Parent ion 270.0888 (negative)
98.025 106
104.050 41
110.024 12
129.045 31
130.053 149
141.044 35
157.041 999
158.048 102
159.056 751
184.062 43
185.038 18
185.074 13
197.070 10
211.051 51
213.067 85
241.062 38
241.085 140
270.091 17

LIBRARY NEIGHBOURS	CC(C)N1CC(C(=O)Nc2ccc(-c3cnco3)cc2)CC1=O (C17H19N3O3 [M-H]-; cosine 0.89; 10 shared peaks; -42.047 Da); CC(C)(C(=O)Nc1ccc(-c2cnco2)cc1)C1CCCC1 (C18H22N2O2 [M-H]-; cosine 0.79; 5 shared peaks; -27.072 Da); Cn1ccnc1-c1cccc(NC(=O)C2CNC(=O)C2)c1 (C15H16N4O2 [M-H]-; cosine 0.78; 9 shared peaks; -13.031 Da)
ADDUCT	[M-H]-
NEUTRAL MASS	271.0957
CANDIDATE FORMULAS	C6H15ClFN7O2 (+0.4 ppm), C14H13N3O3 (+1.4 ppm), C9H14ClN7O (+4.6 ppm), C12H18NO4P (-4.7 ppm), C8H15F2N3O5 (-7.0 ppm); 25 CHNOPSFCl formulas within 10 ppm
FORMULA	C14H13N3O3
FRAGMENTS	159.056 C9H7N2O-, 157.041 C9H5N2O-, 130.053 C8H6N2-
SMILES	O=C1CC(C(=O)Nc2ccc(-c3cnco3)cc2)CN1
INSTRUMENT	Bruker timsTOF Pro 2
COLLISION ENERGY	40 eV
